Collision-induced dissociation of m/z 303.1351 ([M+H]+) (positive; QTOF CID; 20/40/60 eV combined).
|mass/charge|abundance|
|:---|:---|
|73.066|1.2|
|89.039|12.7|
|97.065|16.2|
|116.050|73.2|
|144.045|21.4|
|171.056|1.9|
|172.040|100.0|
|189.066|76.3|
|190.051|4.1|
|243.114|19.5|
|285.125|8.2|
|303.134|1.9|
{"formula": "C16H18N2O4", "precursor_ion": "C16H19N2O4+", "fragments": "243.114 C14H15N2O2+, 189.066 C10H9N2O2+, 172.040 C10H6NO2+, 144.045 C9H6NO+, 116.050 C8H6N+", "rdbe": "9", "groups": "carboxylic acid, amide, benzene ring", "smiles": "CCC(C)(CC(=O)O)NC(=O)c1coc(-c2ccccc2)n1"}
